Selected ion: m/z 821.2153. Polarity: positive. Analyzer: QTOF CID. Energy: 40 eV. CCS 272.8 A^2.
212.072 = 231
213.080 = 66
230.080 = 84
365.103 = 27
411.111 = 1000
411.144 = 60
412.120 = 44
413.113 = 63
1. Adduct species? [2M+H]+
2. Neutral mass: 410.1033
3. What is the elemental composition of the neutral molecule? C22H19ClN2O4
4. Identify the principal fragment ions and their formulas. 411.111 C22H20ClN2O4+
